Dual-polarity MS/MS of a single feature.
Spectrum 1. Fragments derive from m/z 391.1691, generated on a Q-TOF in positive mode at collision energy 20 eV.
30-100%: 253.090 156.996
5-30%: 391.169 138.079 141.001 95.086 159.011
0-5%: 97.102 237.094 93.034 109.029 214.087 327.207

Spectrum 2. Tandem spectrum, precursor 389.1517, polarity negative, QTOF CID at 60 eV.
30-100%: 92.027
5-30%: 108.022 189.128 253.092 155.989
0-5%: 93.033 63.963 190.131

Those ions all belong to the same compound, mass 390.1618 from 391.1691 as [M+H]+, 390.1590 from 389.1517 as [M-H]-.
Best-fit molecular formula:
C20H26N2O4S
Determine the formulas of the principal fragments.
from the [M+H]+ precursor, 253.090 C13H17O3S+, 156.996 C6H5O3S+, 141.001 C6H5O2S+, 138.079 C7H10N2O+, 95.086 C7H11+
Write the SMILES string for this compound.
Cc1noc(C2CC2)c1NS(=O)(=O)c1ccc(OCC2CCCCC2)cc1
